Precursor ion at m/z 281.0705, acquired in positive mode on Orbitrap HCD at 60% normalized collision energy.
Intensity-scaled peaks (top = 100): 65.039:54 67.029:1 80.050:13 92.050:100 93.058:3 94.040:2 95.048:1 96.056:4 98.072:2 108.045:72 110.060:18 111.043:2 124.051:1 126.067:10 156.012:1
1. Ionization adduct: [M+H]+
2. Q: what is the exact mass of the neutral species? 280.0630
3. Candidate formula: C11H12N4O3S
4. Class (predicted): Benzenesulfonamides
5. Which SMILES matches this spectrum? COc1nccnc1NS(=O)(=O)c1ccc(N)cc1
6. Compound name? Sulfalene
